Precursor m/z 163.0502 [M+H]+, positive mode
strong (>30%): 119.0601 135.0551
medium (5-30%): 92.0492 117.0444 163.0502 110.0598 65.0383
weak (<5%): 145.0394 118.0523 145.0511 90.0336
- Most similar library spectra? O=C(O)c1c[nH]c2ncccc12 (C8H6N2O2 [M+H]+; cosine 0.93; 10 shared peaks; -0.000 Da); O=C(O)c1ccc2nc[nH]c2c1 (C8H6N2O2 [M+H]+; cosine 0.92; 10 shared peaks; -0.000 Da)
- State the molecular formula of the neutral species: C8H6N2O2
- formula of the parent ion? C8H7N2O2+
- Assign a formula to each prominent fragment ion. 145.0394 C8H5N2O+, 135.0551 C7H7N2O+, 119.0601 C7H7N2+, 118.0523 C7H6N2+, 117.0444 C7H5N2+
- Structure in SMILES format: O=C(O)c1cnc2[nH]ccc2c1
- Identity: 1H-Pyrrolo[2,3-b]pyridine-5-carboxylic acid
- Instrument: Orbitrap ID-X
- Energy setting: NCE 45
